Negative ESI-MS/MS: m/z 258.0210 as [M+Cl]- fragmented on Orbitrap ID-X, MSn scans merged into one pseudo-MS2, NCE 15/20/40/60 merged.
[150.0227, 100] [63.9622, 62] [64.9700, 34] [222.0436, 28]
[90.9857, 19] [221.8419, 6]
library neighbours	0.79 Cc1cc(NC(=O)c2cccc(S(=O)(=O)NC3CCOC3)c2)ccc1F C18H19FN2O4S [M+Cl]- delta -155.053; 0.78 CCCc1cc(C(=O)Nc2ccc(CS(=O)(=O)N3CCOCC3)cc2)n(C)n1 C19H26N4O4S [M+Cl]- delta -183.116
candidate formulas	C5H7F2N5O3 (-0.4 ppm), C7H13NO5S (+0.7 ppm), C10H10ClN3O (+1.6 ppm); 7 CHNOPSFCl formulas within 5 ppm
formula	C7H13NO5S
fragments	222.0436 C7H12NO5S-, 150.0227 C4H8NO3S-, 90.9857 C2H3O2S-, 64.9700 HO2S-, 63.9622 O2S-
smiles	O=C(O)CCS(=O)(=O)N1CCOCC1
